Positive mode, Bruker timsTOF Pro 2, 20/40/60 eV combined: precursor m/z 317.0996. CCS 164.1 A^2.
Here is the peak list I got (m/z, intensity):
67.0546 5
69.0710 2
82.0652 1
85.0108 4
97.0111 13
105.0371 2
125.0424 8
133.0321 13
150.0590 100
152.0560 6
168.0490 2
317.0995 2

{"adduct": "[M+H]+", "neutral_mass": "316.0915", "precursor_ion": "C13H21N2O3S2+", "fragments": "150.0590 C5H12NO2S+, 133.0321 C5H9O2S+, 125.0424 C7H9S+, 97.0111 C5H5S+, 85.0108 C4H5S+, 67.0546 C5H7+", "formula": "C13H20N2O3S2", "rdbe": "5", "groups": "sulfone, urea, thiophene", "smiles": "CC(CNC(=O)NCC1CCCS1(=O)=O)c1cccs1"}
